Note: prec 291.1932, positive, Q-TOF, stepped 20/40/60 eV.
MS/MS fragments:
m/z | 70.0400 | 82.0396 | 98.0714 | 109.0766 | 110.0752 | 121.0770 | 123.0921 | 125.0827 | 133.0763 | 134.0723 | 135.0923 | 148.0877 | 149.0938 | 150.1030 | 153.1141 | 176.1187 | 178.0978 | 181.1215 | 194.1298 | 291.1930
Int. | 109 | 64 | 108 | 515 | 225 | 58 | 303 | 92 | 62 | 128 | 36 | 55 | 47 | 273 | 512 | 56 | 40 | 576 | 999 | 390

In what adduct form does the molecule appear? [M+H]+. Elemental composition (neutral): C14H22N6O. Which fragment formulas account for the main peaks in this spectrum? 194.1298 C10H16N3O+, 153.1141 C7H13N4+, 109.0766 C6H9N2+. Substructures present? tertiary amine, morpholine, pyrazole. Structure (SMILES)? CCn1ncnc1CN1CCOCC1c1c(C)n[nH]c1C.
